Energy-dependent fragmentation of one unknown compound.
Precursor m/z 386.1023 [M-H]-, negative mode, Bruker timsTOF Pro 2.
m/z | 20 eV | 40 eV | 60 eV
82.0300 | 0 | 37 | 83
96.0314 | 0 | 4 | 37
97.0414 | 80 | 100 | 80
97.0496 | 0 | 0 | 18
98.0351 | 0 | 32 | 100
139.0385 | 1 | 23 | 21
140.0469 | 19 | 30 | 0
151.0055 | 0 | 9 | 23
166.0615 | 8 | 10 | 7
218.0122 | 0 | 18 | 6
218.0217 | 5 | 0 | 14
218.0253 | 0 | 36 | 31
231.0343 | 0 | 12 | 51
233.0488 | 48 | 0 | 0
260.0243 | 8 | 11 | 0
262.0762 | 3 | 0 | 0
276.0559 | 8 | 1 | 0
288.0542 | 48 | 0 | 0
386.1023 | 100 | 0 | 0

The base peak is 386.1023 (C18H17ClN5O3-) when the collision energy is low and 98.0351 (C3H4N3O-) when it is high.
Annotate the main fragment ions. 288.0542 C14H11ClN3O2-, 260.0243 C12H7ClN3O2-, 233.0488 C12H10ClN2O-, 231.0343 C12H8ClN2O-, 218.0122 C10H5ClN3O-, 166.0615 C7H8N3O2-, 151.0055 C7H4ClN2-, 140.0469 C5H6N3O2-
Formula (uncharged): C18H18ClN5O3
Any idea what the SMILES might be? c1cc(Cl)ccc1-c1noc(C2CCCN(C(=O)Nc3cc(C)on3)C2)n1
